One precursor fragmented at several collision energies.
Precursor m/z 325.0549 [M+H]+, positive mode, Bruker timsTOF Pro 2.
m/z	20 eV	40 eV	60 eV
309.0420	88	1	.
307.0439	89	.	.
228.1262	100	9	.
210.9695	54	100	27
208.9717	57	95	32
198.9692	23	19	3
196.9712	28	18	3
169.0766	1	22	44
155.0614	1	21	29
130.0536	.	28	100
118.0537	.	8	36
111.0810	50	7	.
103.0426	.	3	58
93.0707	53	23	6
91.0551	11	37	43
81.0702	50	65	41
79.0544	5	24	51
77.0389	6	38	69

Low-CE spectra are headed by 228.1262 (C14H16N2O+); high-CE spectra are headed by 130.0536 (C8H6N2+).
Anyone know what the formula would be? C14H17BrN2O2. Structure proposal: N#Cc1cc(Br)ccc1NCC1(CCO)CCOC1. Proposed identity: 5-bromo-2-({[3-(2-hydroxyethyl)oxolan-3-yl]methyl}amino)benzonitrile.
